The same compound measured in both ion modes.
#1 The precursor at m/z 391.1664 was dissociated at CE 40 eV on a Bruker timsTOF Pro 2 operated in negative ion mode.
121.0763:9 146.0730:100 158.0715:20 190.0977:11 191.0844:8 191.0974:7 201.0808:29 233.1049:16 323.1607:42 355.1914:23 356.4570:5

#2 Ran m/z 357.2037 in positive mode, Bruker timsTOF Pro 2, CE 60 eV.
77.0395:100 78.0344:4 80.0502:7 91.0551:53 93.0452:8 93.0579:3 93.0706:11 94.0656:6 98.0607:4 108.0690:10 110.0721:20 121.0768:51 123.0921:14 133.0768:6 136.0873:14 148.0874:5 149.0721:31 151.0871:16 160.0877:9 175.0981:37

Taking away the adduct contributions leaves 356.1970 from 391.1664 as [M+Cl]-; 356.1964 from 357.2037 as [M+H]+.
1. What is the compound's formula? C18H24N6O2
2. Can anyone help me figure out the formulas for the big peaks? from the [M+Cl]- precursor, 355.1914 C18H23N6O2-, 323.1607 C17H19N6O-, 233.1049 C11H13N4O2-, 158.0715 C9H8N3-, 146.0730 C8H8N3-
3. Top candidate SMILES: C1(c2n[nH]c(C3CC(OC)CN3C(=O)c3cc(C)nnc3CC)n2)CC1
